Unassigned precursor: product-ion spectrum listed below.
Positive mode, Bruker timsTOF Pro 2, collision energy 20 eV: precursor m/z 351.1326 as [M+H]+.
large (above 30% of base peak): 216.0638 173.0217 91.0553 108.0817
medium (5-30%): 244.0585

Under [M+H]+, neutral M equals 351.1326 - 1.0073 = 350.1253 Da.
Filtering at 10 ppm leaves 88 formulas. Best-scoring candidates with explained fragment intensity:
C15H18F4N2O3 -0.1 ppm, 100%
C10H20Cl2N10 +1.1 ppm, 100%
C18H17F3N2O2 +3.2 ppm, 100%
C20H18N2O4 -3.8 ppm, 100%
C16H14N8O2 +3.9 ppm, 100%
Coverage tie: C18H17F3N2O2 and C10H20Cl2N10. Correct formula C18H17F3N2O2, mass error +3.2 ppm, RDBE 10.
Here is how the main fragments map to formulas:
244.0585 C11H9F3NO2+, loss of C7H9N
216.0638 C10H9F3NO+, loss of C8H9NO
173.0217 C8H4F3O+, loss of C10H14N2O
Give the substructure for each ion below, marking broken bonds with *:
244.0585 *C(=O)C(C)NC(=O)c1ccccc1C(F)(F)F
216.0638 *C(C)NC(=O)c1ccccc1C(F)(F)F
173.0217 *C(=O)c1ccccc1C(F)(F)F
Annotation: CC(NC(=O)c1ccccc1C(F)(F)F)C(=O)NCc1ccccc1, C18H17F3N2O2
